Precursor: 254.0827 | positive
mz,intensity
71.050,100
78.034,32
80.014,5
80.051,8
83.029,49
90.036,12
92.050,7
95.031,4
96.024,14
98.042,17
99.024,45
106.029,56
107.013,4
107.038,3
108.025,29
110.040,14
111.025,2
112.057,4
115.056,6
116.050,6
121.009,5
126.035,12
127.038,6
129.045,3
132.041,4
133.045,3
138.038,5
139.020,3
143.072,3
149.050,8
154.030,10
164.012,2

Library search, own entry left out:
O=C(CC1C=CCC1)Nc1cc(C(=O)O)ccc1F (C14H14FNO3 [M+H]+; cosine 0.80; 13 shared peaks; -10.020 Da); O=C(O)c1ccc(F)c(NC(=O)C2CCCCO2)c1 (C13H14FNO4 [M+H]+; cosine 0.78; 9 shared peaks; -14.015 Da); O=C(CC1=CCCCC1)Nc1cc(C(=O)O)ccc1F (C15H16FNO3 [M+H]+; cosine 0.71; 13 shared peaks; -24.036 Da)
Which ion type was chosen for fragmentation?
[M+H]+
Formula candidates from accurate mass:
C12H12FNO4 (+1.5 ppm), C6H16N5O2PS (-3.2 ppm), C6H13FN5O3P (+5.6 ppm); 19 CHNOPSFCl formulas within 10 ppm
Based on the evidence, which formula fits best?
C12H12FNO4
Which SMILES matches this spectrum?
O=C(O)c1ccc(F)c(NC(=O)C2CCCO2)c1
What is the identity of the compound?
4-fluoro-3-[(2S)-oxolane-2-amido]benzoic acid
MS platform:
Bruker timsTOF Pro 2
Which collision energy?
60 eV
CCS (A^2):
156.4
